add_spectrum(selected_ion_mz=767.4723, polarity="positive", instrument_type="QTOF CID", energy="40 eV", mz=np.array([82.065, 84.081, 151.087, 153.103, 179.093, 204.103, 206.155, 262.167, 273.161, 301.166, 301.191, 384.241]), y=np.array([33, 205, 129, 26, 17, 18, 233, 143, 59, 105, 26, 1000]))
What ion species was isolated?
[2M+H]+
Give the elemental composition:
C21H29N5O2
Top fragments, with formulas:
384.241 C21H30N5O2+; 301.166 C16H21N4O2+; 262.167 C13H20N5O+; 206.155 C13H20NO+; 84.081 C5H10N+
Substructures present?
amide; secondary amine; benzene ring; piperidine
Best-matching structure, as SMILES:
Cc1cccc(C)c1OC1CCN(C(=O)c2cn(C3CCNCC3)nn2)CC1
Identified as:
4-(2,6-dimethylphenoxy)-1-[1-(piperidin-4-yl)-1H-1,2,3-triazole-4-carbonyl]piperidine
